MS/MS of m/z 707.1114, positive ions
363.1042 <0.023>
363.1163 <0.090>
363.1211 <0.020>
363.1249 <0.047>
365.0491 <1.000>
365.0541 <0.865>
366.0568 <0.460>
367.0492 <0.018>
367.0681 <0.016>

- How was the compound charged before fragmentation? [2M+Na]+
- What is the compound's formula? C15H10F4N2O3
- Instrument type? Bruker timsTOF Pro 2
- Which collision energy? 40 eV
- CCS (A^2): 234.0
